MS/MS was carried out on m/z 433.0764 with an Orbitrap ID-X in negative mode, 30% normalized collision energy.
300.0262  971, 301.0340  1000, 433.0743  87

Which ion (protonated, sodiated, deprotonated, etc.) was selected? [M-H]-. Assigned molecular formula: C20H18O11. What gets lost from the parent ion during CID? C5H8O4 (an anhydropentose) to 301.0340. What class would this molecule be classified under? Phenylpropanoids and polyketides > Flavonoids > Flavonoid glycosides. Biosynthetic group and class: Shikimates and Phenylpropanoids > Flavonoids. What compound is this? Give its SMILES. O=c1c(OC2OC(CO)C(O)C2O)c(-c2ccc(O)c(O)c2)oc2cc(O)cc(O)c12. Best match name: Avicularin. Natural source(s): Psidium guajava, Polygonum aviculare, Malus pumila, among others.
